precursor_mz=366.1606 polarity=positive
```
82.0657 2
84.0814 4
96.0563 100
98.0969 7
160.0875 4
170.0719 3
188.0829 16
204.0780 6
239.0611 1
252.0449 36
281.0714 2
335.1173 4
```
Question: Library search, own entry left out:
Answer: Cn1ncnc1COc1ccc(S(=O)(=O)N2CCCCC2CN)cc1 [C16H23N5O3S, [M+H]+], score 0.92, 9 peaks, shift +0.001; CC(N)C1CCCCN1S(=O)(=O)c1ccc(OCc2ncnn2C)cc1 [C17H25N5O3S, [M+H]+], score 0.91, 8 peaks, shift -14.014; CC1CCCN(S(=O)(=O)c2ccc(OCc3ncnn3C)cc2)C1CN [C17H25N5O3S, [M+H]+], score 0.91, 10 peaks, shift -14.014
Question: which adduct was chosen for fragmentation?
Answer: [M+H]+
Question: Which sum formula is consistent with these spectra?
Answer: C16H23N5O3S
Question: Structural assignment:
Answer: CNCC1CCCN1S(=O)(=O)c1ccc(OCc2ncnn2C)cc1
Question: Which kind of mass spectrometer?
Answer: Bruker timsTOF Pro 2
Question: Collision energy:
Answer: 40 eV
Question: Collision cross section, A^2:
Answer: 189.1
